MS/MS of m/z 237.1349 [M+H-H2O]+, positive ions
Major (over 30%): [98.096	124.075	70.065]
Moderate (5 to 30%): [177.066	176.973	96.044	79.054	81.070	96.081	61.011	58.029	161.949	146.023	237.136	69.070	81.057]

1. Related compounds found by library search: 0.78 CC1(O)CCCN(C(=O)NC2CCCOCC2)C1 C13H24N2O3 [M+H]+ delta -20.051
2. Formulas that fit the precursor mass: C11H18N4O3 (+1.2 ppm), C9H20F2N4S (+2.0 ppm), C8H19FN4O4 (-3.3 ppm), C6H19ClN8O (+4.5 ppm)
3. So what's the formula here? C11H18N4O3
4. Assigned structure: Cc1nc(CNC(=O)N2CCCC(C)(O)C2)no1
5. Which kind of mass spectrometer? Orbitrap ID-X, MSn scans merged into one pseudo-MS2
6. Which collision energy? stepped or merged NCE 20/30/40/60
